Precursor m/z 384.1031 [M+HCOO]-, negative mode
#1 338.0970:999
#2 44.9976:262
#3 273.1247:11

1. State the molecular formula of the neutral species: C18H17N3O2S
2. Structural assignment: CCOc1ccc(C(=O)NCc2cncc(-c3cccs3)c2)cn1
3. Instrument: Orbitrap ID-X
4. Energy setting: NCE 20
